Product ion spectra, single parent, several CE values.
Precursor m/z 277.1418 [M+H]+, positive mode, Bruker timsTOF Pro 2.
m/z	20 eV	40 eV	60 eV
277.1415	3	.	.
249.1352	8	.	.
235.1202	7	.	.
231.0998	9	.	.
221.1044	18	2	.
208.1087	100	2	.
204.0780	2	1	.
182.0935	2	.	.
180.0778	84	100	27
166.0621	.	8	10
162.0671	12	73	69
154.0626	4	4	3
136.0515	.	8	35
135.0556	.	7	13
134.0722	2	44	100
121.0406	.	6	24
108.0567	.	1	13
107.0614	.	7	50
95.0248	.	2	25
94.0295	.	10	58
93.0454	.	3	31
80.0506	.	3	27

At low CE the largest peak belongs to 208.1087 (C10H14N3O2+); by high CE, 134.0722 (C7H8N3+) is largest.
For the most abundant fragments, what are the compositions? 208.1087 C10H14N3O2+; 180.0778 C8H10N3O2+; 166.0621 C7H8N3O2+; 162.0671 C8H8N3O+; 136.0515 C6H6N3O+; 135.0556 C7H7N2O+; 134.0722 C7H8N3+; 121.0406 C6H5N2O+. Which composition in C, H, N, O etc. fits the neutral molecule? C12H16N6O2. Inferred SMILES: CCOC(=O)c1cnc(NCCn2ccnn2)nc1C.
